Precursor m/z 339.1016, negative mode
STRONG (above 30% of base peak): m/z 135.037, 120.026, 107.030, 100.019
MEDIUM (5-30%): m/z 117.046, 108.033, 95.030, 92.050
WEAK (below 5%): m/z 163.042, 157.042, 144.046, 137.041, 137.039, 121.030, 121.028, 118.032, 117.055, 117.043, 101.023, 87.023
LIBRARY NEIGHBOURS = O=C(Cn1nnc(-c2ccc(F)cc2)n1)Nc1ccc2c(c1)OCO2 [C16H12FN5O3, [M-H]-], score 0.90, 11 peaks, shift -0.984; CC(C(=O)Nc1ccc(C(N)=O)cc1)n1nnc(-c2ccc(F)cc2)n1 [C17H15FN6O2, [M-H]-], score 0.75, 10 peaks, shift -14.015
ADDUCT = [M-H]-
FORMULA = C16H13FN6O2
SMILES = NC(=O)c1ccc(NC(=O)Cn2nnc(-c3cccc(F)c3)n2)cc1
INSTRUMENT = Bruker timsTOF Pro 2
COLLISION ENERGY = 60 eV
CCS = 186.1
